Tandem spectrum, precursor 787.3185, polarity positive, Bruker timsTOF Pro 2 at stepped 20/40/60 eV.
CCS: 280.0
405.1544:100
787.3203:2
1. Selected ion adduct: [2M+Na]+
2. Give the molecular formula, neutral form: C20H22N4O4
